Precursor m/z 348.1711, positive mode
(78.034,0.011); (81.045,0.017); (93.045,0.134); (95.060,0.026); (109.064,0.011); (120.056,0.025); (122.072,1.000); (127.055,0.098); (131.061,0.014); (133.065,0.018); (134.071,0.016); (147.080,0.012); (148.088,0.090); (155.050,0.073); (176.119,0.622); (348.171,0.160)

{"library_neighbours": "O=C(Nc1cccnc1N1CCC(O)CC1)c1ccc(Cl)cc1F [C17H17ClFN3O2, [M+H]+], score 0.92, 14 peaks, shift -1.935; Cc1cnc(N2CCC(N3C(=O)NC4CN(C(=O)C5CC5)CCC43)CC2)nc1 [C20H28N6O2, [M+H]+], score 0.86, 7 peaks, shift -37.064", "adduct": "[M+H]+", "candidate_formulas": "C13H23ClFN7O (+0.5 ppm), C21H21N3O2 (+1.3 ppm), C16H24F3N3S (-1.4 ppm), C15H29ClF3NS (-6.7 ppm); 50 CHNOPSFCl formulas within 10 ppm", "formula": "C21H21N3O2", "fragments": "176.119 C10H14N3+; 155.050 C11H7O+; 148.088 C8H10N3+; 127.055 C10H7+; 122.072 C6H8N3+; 93.045 C5H5N2+", "smiles": "O=C(Nc1cccnc1N1CCC(O)CC1)c1ccc2ccccc2c1", "instrument": "Bruker timsTOF Pro 2", "collision_energy": "20/40/60 eV combined", "ccs": "188.2"}
